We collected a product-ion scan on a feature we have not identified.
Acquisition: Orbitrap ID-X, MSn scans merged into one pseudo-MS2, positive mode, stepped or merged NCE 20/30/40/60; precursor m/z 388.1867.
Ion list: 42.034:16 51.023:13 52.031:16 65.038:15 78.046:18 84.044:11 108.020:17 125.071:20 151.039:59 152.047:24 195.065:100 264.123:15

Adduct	[M+H]+
Formula	C20H25N3O5
Smiles	O=C(c1ccc(OC)c(OC)c1OC)N1CCC(Oc2cc(C)nc(C)n2)C1
